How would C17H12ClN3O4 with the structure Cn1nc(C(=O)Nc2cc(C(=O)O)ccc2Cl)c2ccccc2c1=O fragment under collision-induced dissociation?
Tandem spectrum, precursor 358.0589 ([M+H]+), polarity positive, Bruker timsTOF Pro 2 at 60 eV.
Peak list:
90.034	567	C6H4N+
99.000	128
102.034	937
106.029	73	C6H4NO+
123.995	197	C6H3ClN+
130.029	999	C8H4NO+
130.041	160
131.061	332	C8H7N2+
142.007	125	C6H5ClNO+
159.057	179
170.000	265	C7H5ClNO2+
